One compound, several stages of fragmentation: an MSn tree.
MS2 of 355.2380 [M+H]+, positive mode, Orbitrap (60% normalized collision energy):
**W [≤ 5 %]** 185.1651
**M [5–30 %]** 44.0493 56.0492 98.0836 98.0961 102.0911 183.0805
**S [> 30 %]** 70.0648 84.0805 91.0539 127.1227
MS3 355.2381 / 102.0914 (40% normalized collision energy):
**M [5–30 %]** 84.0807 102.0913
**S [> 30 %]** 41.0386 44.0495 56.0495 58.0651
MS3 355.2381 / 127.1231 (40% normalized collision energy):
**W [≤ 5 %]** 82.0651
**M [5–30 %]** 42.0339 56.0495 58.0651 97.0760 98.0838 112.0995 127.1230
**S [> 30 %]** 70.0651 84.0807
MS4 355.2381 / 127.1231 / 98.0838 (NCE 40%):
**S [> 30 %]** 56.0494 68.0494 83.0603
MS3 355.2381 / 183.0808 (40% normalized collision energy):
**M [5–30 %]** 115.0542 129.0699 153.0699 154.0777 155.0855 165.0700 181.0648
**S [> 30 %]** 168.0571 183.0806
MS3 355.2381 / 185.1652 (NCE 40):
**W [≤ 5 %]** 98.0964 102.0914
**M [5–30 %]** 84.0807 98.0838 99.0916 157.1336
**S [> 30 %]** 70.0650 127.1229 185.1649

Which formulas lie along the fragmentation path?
C22H31N2O2+, minus C17H19NO gives C5H12NO+
C22H31N2O2+, minus C15H16O2 gives C7H15N2+, minus C2H5 gives C5H10N2+
C22H31N2O2+, minus C9H20N2O gives C13H11O+
C22H31N2O2+, minus C12H10O gives C10H21N2O+
Formula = C22H30N2O2
Smiles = OCCCN1CCN(CCCOc2ccccc2-c2ccccc2)CC1
